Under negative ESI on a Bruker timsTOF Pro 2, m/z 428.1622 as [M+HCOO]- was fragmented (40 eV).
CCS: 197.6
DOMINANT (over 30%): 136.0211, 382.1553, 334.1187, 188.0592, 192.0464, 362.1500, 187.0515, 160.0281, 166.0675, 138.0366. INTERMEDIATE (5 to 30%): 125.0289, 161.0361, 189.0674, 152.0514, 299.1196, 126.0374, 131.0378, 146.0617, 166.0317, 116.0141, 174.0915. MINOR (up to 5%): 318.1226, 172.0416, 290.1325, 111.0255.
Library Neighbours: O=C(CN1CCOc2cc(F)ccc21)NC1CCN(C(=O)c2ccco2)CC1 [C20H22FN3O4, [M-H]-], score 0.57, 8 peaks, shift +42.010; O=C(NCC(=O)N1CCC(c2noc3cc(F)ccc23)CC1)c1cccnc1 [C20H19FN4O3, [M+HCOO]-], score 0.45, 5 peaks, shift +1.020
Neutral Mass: 383.1645
Candidate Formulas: C17H21N9S (-0.2 ppm), C21H22FN3O3 (-1.4 ppm), C16H31ClFN3S2 (+2.1 ppm), C14H27F2N5OS2 (+3.9 ppm), C12H27FN7O2PS (-7.5 ppm); 82 CHNOPSFCl formulas within 10 ppm
Formula: C21H22FN3O3
Rdbe: 12
Smiles: O=C(CN1CCOc2cccc(F)c21)NCc1cccc(C(=O)NC2CC2)c1
